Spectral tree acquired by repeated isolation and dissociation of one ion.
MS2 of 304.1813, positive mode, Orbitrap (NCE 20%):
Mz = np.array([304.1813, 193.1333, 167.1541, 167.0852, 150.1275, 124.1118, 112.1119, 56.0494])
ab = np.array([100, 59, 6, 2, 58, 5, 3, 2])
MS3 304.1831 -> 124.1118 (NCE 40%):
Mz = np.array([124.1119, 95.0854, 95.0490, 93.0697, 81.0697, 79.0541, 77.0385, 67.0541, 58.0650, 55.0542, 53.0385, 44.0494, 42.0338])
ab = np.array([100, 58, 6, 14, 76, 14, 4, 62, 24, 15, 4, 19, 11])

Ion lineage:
C17H23FN3O+ -(C9H9FN2O)-> C8H14N+
Precursor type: [M+H]+. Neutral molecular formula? C17H22FN3O. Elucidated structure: O=C(Nc1ccccc1F)N1CC(N2CC3CCCC3C2)C1.
